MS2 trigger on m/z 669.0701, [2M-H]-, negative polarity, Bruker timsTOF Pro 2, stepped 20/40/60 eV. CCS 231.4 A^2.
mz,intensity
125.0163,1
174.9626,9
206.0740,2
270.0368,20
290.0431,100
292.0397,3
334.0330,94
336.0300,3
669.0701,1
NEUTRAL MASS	335.0394
FORMULA	C13H15ClFNO4S
GROUPS	carboxylic acid; sulfonamide; benzene ring; piperidine; aryl fluoride; aryl chloride
SMILES	CC1C(C(=O)O)CCCN1S(=O)(=O)c1ccc(Cl)cc1F
